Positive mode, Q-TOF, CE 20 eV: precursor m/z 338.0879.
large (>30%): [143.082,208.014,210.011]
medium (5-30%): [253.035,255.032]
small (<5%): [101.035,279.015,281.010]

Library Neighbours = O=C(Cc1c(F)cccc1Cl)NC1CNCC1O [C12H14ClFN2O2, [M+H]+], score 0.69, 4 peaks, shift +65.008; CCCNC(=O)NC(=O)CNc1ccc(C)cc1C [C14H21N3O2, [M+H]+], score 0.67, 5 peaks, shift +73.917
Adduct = [M+H]+
Candidate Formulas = C13H15ClF3N3O2 (+0.4 ppm), C8H12F5N5O4 (-1.0 ppm), C10H20N5O2PS2 (+3.0 ppm), C13H12FN5O5 (-4.8 ppm), C8H20FN3O6S2 (+8.5 ppm); 81 CHNOPSFCl formulas within 10 ppm
Formula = C13H15ClF3N3O2
Smiles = CC(C)NC(=O)NC(=O)CNc1ccc(Cl)c(C(F)(F)F)c1
Name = 1-(2-{[4-chloro-3-(trifluoromethyl)phenyl]amino}acetyl)-3-(propan-2-yl)urea
